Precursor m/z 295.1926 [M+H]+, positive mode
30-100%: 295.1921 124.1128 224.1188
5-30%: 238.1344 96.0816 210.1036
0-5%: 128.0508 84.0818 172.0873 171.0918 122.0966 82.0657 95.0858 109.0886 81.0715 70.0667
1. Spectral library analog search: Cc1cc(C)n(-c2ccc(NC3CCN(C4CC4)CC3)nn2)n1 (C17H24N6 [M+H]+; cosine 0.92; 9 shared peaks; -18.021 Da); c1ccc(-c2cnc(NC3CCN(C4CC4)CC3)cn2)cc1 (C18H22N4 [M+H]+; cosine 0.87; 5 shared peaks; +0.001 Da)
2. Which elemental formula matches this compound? C18H22N4
3. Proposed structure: c1ccc(-c2cc(NC3CCN(C4CC4)CC3)ncn2)cc1
4. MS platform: Bruker timsTOF Pro 2
5. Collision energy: stepped 20/40/60 eV
6. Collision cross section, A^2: 173.4
